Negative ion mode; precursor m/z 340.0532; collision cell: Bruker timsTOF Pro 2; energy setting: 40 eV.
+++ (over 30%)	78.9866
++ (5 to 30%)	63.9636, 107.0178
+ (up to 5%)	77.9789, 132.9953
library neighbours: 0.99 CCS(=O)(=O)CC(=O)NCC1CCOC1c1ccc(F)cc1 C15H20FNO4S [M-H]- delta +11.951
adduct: [M-H]-
formula: C14H16ClN3O3S
fragments: 107.0178 C3H7O2S-; 78.9866 CH3O2S-; 63.9636 O2S-
groups: amide, sulfone, benzene ring, pyrazole, aryl chloride
smiles: CCS(=O)(=O)CC(=O)Nc1cc(C)nn1-c1cccc(Cl)c1
name: N-[1-(3-chlorophenyl)-3-methyl-1H-pyrazol-5-yl]-2-(ethanesulfonyl)acetamide
